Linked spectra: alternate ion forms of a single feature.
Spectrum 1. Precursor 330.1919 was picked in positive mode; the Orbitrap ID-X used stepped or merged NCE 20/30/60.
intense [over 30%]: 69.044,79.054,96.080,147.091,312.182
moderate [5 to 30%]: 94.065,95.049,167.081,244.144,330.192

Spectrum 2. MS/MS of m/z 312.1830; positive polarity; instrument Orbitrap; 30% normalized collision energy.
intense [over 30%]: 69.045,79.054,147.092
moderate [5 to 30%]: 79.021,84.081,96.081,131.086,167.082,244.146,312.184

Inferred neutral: 329.1846 from 330.1919 as [M+H]+; 329.1863 from 312.1830 as [M+H-H2O]+
FORMULA: C17H23N5O2
FRAGMENTS: from the [M+H-H2O]+ precursor, 244.146 C14H18N3O+; 147.092 C9H11N2+; 96.081 C6H10N+; 79.054 C6H7+; 69.045 C3H5N2+
SMILES: C1CCC1c1cn[nH]c1C(=O)NC1CC(Cn2cccn2)CC1O
